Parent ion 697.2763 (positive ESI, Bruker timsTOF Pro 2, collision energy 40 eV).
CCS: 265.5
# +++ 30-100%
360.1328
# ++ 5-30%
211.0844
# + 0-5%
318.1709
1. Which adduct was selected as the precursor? [2M+Na]+
2. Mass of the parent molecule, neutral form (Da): 337.1426
3. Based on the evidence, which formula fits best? C19H19N3O3
4. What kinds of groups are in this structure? methoxy; urea; benzene ring
5. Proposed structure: COc1ccc(NC(=O)NCCc2coc(-c3ccccc3)n2)cc1
